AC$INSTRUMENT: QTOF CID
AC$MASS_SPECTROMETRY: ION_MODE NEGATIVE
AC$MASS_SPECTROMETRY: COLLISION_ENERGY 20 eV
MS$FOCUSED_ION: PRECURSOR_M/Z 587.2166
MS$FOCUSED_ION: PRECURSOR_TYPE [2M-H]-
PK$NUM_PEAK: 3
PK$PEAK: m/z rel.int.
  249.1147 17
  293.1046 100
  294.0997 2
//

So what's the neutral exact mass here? 294.1117. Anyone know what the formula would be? C16H14N4O2. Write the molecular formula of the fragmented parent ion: C32H27N8O4-. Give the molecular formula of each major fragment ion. 293.1046 C16H13N4O2-, 249.1147 C15H13N4-. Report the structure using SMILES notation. Cc1c(C=Cc2cnnn2C)nc2ccccc2c1C(=O)O.
